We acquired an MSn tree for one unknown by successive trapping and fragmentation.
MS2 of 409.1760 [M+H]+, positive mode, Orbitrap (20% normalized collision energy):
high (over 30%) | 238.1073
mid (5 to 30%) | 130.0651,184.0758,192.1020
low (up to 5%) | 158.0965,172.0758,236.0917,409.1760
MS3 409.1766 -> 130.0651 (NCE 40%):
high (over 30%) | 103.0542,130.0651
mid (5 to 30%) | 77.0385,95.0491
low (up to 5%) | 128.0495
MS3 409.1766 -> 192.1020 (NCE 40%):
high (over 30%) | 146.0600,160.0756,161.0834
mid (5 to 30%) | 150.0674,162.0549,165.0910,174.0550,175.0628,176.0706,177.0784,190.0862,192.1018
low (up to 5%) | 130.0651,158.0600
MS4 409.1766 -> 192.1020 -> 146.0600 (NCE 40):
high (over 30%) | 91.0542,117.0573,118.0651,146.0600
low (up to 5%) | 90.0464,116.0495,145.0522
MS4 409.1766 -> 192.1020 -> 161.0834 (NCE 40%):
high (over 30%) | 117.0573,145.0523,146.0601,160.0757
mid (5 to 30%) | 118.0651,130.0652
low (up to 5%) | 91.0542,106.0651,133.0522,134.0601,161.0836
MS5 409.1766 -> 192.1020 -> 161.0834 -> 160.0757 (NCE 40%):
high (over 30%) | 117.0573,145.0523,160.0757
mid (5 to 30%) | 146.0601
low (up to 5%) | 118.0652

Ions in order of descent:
C23H25N2O5+ -(C14H17NO5)-> C9H8N+
C23H25N2O5+ -(C12H11NO3)-> C11H14NO2+ -(C2H6O)-> C9H8NO+
C23H25N2O5+ -(C12H11NO3)-> C11H14NO2+ -(CH3O)-> C10H11NO+ -(H)-> C10H10NO+
formula: C23H24N2O5
class: Organoheterocyclic compounds > Indoles and derivatives > Tryptamines and derivatives
smiles: COc1cc2c(cc1OC)CN(C(=O)CCc1c[nH]c3ccccc13)C(C(=O)O)C2
